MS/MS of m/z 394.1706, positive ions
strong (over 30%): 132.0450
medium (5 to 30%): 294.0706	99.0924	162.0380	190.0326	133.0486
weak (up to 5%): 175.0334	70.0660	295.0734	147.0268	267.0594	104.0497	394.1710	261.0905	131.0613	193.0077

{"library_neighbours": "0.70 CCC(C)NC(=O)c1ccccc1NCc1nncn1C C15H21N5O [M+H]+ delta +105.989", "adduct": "[M+H]+", "formula": "C21H23N5OS", "smiles": "CN1CCN(Cc2cccc(NC(=O)c3cnc(-c4ccncc4)s3)c2)CC1", "name": "N-{3-[(4-methylpiperazin-1-yl)methyl]phenyl}-2-(pyridin-4-yl)-1,3-thiazole-5-carboxamide", "instrument": "Bruker timsTOF Pro 2", "collision_energy": "40 eV", "ccs": "202.2"}
